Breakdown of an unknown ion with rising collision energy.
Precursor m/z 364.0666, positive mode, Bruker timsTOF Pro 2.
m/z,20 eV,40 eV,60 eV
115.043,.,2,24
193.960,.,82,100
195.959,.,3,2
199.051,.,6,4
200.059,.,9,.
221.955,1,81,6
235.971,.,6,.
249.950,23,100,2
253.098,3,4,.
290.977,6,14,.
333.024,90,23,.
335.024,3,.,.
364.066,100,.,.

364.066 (C16H19BrN3O2+) dominates at low energy and 193.960 (C8H5BrN+) at high energy.
adduct	[M+H]+
formula	C16H18BrN3O2
name	6-bromo-4-[3-(methylamino)piperidine-1-carbonyl]quinolin-2-ol
smiles	CNC1CCCN(C(=O)c2cc(O)nc3ccc(Br)cc23)C1
